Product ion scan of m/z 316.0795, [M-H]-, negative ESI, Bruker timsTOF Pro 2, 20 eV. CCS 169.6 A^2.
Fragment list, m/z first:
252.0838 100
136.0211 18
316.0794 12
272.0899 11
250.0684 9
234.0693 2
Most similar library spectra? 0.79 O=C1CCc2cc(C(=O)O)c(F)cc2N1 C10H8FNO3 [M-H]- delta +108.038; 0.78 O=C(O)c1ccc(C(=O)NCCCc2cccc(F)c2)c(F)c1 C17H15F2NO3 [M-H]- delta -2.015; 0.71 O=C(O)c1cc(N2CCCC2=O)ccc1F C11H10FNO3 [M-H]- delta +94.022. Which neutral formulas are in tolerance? C17H13F2NO3 (+1.3 ppm), C7H11F4N7O3 (+2.6 ppm), C9H12FN7O5 (-5.1 ppm), C8H21ClN5O2PS (+8.1 ppm), C13H9F2N7O (+9.8 ppm); 59 CHNOPSFCl formulas within 10 ppm. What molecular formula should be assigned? C17H13F2NO3. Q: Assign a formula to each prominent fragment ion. 272.0899 C16H12F2NO-. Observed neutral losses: CO2 (carbon dioxide) to 272.0899. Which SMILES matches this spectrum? c1ccc2c(c1)C(=O)OC(C)(C(=O)Nc1ccc(F)cc1F)C2. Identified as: N-(2,4-difluorophenyl)-3-methyl-1-oxo-3,4-dihydro-1H-2-benzopyran-3-carboxamide.
